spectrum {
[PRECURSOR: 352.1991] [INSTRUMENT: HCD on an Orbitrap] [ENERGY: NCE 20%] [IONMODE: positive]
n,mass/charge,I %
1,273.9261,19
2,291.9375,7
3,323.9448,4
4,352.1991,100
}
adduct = [M+Na]+
candidate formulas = C9H25F2N9O2 (-0.1 ppm), C16H31ClF3N (+0.5 ppm), C19H27N3O2 (-1.4 ppm), C10H29FN7O2P (-1.7 ppm), C16H28FN3O3 (-4.8 ppm); 11 CHNOPSFCl formulas within 5 ppm
formula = C19H27N3O2
